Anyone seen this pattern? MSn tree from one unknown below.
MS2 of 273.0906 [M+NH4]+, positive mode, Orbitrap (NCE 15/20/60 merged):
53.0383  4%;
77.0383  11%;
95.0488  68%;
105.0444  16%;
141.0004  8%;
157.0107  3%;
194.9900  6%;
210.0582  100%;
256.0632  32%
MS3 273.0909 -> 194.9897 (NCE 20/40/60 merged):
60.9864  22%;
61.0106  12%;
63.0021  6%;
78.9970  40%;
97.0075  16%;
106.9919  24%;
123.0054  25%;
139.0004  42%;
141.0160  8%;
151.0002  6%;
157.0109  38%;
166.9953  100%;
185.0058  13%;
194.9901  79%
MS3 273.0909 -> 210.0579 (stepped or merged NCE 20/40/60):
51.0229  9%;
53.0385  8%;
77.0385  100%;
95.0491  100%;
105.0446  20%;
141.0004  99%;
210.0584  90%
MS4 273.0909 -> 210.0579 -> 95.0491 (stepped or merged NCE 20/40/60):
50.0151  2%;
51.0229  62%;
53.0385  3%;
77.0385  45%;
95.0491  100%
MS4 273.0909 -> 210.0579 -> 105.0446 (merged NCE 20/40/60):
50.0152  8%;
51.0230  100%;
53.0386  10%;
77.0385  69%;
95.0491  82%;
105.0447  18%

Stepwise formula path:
C11H17N2O4S+ -(CH5NO2)-> C10H12NO2S+
1. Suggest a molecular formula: C11H13NO4S
2. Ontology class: Organic acids and derivatives > Carboxylic acids and derivatives
3. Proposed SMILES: O=C(O)C1CCCN1S(=O)(=O)c1ccccc1
4. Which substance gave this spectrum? (2R)-1-(benzenesulfonyl)pyrrolidine-2-carboxylic acid
